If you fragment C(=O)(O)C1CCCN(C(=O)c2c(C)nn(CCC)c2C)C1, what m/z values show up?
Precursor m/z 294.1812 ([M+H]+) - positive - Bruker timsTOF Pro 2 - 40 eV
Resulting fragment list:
strong (>30%): 123.056 [C6H7N2O+] 165.103 [C9H13N2O+]
medium (5-30%): 84.081 [C5H10N+] 128.071 [C6H10NO2+] 294.181 [C15H24N3O3+]
weak (<5%): 95.061 [C5H7N2+] 97.076 [C5H9N2+] 112.076 [C6H10NO+] 122.048 [C6H6N2O+] 130.087 [C6H12NO2+] 139.123 [C8H15N2+] 252.134 [C12H18N3O3+]
CCS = 168.9
